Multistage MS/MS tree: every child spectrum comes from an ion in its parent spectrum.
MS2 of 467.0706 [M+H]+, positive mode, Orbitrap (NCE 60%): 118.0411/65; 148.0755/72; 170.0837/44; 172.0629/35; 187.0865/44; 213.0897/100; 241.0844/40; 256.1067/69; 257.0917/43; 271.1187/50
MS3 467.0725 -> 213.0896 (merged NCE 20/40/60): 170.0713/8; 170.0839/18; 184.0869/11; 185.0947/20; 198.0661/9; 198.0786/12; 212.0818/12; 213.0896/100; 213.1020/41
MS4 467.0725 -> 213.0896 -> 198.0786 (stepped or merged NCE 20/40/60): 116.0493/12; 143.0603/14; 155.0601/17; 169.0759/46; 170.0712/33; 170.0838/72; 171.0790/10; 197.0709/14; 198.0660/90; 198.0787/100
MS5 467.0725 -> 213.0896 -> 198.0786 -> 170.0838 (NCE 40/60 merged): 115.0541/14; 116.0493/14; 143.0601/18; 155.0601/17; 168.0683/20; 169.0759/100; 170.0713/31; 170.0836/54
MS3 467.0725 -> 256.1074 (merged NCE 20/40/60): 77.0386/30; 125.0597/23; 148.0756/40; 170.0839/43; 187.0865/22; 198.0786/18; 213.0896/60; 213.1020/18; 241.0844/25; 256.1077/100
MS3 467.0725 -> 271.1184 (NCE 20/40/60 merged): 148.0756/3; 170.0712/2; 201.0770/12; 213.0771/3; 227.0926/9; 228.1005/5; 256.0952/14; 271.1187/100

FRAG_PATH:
C22H20BrN4O3+ -(C8H5BrO)-> C14H15N4O2+
1. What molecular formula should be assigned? C22H19BrN4O3
2. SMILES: COc1cccc(-n2nc3c(=O)n(CC(=O)c4ccc(Br)cc4)nc(C)c3c2C)c1
